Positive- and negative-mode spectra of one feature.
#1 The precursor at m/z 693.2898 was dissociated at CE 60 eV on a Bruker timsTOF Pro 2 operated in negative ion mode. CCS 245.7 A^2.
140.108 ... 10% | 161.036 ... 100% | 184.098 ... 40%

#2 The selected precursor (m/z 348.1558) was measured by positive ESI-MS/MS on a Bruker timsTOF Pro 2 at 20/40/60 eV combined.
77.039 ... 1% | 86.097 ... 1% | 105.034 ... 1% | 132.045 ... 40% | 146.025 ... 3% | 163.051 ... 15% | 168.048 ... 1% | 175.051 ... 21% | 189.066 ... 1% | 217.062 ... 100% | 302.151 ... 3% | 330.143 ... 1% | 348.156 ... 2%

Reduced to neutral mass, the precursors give 347.1485 from 693.2898 as [2M-H]-, 347.1485 from 348.1558 as [M+H]+.
FORMULA	C17H21N3O5
FRAGMENTS	from the [M+H]+ precursor, 217.062 C11H9N2O3+; 175.051 C9H7N2O2+; 163.051 C8H7N2O2+
SMILES	CCCCC(NC(=O)CCn1c(=O)[nH]c(=O)c2ccccc21)C(=O)O
